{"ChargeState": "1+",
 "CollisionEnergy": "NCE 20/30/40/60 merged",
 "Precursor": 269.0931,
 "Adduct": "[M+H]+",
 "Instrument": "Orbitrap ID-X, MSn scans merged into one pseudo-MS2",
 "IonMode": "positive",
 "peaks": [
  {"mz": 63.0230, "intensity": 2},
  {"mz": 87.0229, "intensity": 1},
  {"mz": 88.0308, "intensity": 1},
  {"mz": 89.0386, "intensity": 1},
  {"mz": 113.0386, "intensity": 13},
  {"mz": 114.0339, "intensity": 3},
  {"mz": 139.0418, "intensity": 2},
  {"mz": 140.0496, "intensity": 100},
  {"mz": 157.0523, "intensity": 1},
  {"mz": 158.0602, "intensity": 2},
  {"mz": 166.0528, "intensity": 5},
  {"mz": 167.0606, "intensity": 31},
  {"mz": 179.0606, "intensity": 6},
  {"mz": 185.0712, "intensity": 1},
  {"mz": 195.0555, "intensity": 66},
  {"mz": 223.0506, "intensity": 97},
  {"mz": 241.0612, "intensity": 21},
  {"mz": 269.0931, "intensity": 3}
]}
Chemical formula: C15H12N2O3. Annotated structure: c1ccnc2c1ccc1c(=O)c(C(=O)OCC)c[nH]c12.
